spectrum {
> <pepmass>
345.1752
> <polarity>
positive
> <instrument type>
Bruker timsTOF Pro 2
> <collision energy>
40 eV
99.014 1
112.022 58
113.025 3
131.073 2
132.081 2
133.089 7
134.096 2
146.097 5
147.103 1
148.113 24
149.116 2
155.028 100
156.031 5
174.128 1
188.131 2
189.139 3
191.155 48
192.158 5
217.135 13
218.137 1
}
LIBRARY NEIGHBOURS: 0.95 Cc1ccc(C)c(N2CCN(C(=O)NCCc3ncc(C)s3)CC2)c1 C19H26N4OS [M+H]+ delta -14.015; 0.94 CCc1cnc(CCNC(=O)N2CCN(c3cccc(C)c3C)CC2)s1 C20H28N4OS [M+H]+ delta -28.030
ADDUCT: [M+H]+
NEUTRAL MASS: 344.1671
FORMULA: C18H24N4OS
PRECURSOR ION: C18H25N4OS+
SMILES: Cc1cccc(N2CCN(C(=O)NCCc3nccs3)CC2)c1C
